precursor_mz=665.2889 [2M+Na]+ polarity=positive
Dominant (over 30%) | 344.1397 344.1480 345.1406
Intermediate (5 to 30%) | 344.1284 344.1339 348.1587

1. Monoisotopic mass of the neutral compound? 321.1511
2. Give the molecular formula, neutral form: C16H23N3O2S
3. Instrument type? Bruker timsTOF Pro 2
4. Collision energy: 20 eV
